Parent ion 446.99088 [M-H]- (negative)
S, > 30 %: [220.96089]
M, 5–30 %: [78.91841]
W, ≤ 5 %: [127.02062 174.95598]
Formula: C20H17BrO5S
Precursor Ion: C20H16BrO5S-
Diagnostic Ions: 78.91841 = bromide
Smiles: COc1ccc(C(=O)CS(=O)(=O)c2ccc(Br)c3ccccc23)cc1OC
Instrument: Orbitrap ID-X
Collision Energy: NCE 45
